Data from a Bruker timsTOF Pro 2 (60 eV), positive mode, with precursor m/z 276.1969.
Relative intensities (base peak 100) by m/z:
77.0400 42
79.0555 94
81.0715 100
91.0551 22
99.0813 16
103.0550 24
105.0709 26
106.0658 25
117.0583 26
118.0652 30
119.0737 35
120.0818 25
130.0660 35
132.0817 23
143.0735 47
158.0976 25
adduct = [M+H]+
formula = C17H25NO2
name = (2S,4S)-N-(2,6-diethylphenyl)-4-methyloxane-2-carboxamide
smiles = CCc1cccc(CC)c1NC(=O)C1CC(C)CCO1
